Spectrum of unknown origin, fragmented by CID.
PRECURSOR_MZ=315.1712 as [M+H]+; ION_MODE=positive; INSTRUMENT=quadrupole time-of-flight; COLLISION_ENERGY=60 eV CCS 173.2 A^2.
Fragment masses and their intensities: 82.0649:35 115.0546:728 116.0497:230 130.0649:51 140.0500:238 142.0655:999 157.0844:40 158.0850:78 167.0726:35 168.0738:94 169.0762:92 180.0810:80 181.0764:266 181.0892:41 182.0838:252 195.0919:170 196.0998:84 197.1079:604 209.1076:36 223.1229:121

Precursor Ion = C18H23N2O3+
Formula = C18H22N2O3
Groups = ester, alcohol, aniline nitrogen, benzene ring, pyridine, piperidine
Name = ethyl 1-[3-(hydroxymethyl)quinolin-2-yl]piperidine-3-carboxylate
Smiles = CCOC(=O)C1CCCN(c2nc3ccccc3cc2CO)C1
